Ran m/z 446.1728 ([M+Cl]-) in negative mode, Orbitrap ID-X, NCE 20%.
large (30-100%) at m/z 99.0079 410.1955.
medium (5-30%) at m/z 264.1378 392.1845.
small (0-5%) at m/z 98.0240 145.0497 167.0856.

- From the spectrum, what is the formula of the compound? C24H29NO5
- Molecular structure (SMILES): c1cc(-c2ccccc2)ccc1CC(CC(C)C(=O)OCC)NC(=O)CCC(=O)O
- Name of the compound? Sacubitril
